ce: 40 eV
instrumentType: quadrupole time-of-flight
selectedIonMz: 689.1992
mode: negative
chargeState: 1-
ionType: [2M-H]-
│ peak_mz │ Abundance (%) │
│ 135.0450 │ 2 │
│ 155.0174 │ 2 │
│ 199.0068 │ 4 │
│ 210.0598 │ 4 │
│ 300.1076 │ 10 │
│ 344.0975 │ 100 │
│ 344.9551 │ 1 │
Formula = C18H19NO4S
Fragments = 344.0975 C18H18NO4S-; 300.1076 C17H18NO2S-; 210.0598 C10H12NO2S-
Name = 3-{[(4-methyl-1,2,3,4-tetrahydroisoquinolin-2-yl)sulfonyl]methyl}benzoic acid
Smiles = CC1CN(S(=O)(=O)Cc2cccc(C(=O)O)c2)Cc2ccccc21
